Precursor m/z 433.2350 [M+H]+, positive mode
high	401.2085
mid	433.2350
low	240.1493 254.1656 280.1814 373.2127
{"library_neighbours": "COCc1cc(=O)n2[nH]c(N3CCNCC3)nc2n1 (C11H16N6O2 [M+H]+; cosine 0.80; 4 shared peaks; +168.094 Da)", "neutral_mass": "432.2274", "candidate_formulas": "C26H31F3O2 (+0.3 ppm), C24H28N6O2 (+0.8 ppm), C23H32F4O3 (-2.4 ppm), C22H33N4O3P (-3.0 ppm), C16H32F4N6OS (-4.0 ppm); 59 CHNOPSFCl formulas within 5 ppm", "formula": "C24H28N6O2", "fragments": "401.2085 C23H25N6O+, 373.2127 C22H25N6+", "neutral_losses": "CH4O (methanol) to 401.2085", "rdbe": "14", "smiles": "COC(=O)c1cnc(N2CCN(c3nnc(Cc4ccccc4)c(C)c3C)CC2C)cn1", "instrument": "Orbitrap ID-X", "collision_energy": "NCE 30"}
